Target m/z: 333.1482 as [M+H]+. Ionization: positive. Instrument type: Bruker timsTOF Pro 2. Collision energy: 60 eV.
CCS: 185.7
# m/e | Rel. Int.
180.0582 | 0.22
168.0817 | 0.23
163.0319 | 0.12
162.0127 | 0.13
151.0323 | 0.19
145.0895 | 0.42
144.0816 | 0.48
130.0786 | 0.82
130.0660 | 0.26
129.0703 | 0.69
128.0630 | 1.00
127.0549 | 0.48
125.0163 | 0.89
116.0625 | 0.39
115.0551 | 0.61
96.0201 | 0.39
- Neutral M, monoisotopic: 332.1404
- Looking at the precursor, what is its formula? C17H22ClN4O+
- Which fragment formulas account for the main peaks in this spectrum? 130.0786 C10H10+; 128.0630 C10H8+; 125.0163 C7H6Cl+
- Label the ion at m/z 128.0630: C10H8+
- Neutral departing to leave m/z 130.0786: C7H12ClN4O
- Substructure-indicative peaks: 125.0163 = chlorobenzyl
- Empirical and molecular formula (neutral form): C17H21ClN4O
- Ring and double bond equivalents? 9
- Substructure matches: amide, benzene ring, pyrrolidine, aryl chloride
- Assigned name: 1-tert-butyl-4-[3-(4-chlorophenyl)pyrrolidine-1-carbonyl]-1H-1,2,3-triazole
- Structure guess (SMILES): CC(C)(C)n1cc(C(=O)N2CCC(c3ccc(Cl)cc3)C2)nn1
